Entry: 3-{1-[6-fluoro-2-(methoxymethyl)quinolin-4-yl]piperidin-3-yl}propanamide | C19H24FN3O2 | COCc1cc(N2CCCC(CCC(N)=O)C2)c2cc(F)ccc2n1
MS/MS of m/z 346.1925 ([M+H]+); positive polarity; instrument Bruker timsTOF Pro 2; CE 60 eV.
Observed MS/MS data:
160.0561:100 96.0809:74 255.1295:65 134.0405:60 133.0451:58 158.0403:29 187.0669:28 213.0823:26 140.0505:23 199.0689:23 253.1141:22 227.0987:21 270.1413:20 200.0760:19 241.1129:18 201.0823:18
Collision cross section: 181.8
